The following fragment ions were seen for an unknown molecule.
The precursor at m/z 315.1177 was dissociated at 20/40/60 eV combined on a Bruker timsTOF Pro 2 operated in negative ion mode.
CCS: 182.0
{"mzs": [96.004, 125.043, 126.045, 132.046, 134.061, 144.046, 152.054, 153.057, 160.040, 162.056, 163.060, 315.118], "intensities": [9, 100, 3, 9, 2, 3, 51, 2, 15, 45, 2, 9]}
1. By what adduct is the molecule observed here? [M-H]-
2. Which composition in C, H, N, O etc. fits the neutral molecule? C17H20N2O2S
3. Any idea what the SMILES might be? O=C(NCc1cccc(CO)c1)c1scnc1C1CCCC1
